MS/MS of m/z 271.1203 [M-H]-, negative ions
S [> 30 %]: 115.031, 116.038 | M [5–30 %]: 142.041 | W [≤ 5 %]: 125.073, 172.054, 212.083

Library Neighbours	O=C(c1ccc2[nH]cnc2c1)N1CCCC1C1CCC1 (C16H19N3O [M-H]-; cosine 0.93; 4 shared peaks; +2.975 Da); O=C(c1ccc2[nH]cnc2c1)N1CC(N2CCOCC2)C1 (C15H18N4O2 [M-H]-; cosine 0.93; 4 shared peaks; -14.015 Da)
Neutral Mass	272.1273
Formula	C14H16N4O2
Fragments	142.041 C8H4N3-; 116.038 C7H4N2-; 115.031 C7H3N2-
Groups	amide; benzene ring; pyrrolidine; imidazole
Smiles	CC(=O)NC1CCN(C(=O)c2ccc3nc[nH]c3c2)C1
Instrument	Bruker timsTOF Pro 2
Collision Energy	60 eV
Ccs	166.9
